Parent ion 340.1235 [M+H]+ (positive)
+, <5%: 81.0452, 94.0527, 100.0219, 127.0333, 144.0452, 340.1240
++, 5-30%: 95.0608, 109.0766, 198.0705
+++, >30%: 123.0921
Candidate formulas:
C17H17N5OS (+2.5 ppm), C14H13N9O2 (-8.8 ppm), C7H18F4N7O2P (-9.9 ppm); 64 CHNOPSFCl formulas within 10 ppm
Formula:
C17H17N5OS
Key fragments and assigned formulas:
123.0921 C7H11N2+, 109.0766 C6H9N2+, 95.0608 C5H7N2+
Output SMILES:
CCn1nccc1CCSc1nnc(-c2c[nH]c3ccccc23)o1
MS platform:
Bruker timsTOF Pro 2
Energy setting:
stepped 20/40/60 eV
Collision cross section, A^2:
181.2
